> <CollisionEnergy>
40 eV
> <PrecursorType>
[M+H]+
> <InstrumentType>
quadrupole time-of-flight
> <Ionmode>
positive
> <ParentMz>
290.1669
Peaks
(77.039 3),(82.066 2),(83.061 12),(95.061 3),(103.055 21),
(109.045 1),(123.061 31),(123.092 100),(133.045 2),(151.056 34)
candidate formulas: C16H20FN3O (+2.0 ppm), C16H23N3S (-5.7 ppm), C11H23N5O2S (+8.2 ppm), C13H24FN3OS (-9.6 ppm); 13 CHNOPSFCl formulas within 10 ppm
formula: C16H20FN3O
fragments: 151.056 C9H8FO+, 123.061 C8H8F+, 103.055 C8H7+
groups: secondary amine, benzene ring, imidazole, aryl fluoride
smiles: CCC(NC1CCOc2ccc(F)cc21)c1nccn1C
